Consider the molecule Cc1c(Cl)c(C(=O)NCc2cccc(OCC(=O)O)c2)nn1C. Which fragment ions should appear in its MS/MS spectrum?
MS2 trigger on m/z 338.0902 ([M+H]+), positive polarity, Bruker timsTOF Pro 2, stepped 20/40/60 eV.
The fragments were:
+++ over 30%: 107.050 [C7H7O+],165.055 [C9H9O3+]
++ 5 to 30%: 77.040 [C6H5+],157.017 [C6H6ClN2O+],338.091 [C15H17ClN3O4+]
+ up to 5%: 79.055 [C6H7+],174.044 [C6H9ClN3O+],295.085
